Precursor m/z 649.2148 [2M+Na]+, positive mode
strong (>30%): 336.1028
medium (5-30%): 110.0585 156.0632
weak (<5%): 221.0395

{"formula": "C15H17F2NO4", "fragments": "156.0632 C5H11NNaO3+, 110.0585 C4H9NNaO+", "groups": "carboxylic acid, amide, methoxy, benzene ring, aryl fluoride", "smiles": "COCCN(CC(=O)O)C(=O)C1CC1c1c(F)cccc1F", "instrument": "Bruker timsTOF Pro 2", "collision_energy": "40 eV", "ccs": "238.8"}
